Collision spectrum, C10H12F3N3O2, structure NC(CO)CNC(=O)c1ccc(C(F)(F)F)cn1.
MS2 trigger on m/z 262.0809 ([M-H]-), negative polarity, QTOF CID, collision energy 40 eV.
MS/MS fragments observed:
# strong
146.0222 [C6H3F3N-] / 126.0159 [C6H2F2N-] / 106.0095 [C6HFN-]
# medium
155.0426 [C7H5F2N2-] / 115.0299 [C7H3N2-] / 100.0010 / 83.0249 [C3H3N2O-] / 76.0196 [C5H2N-]
CCS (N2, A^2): 155.0
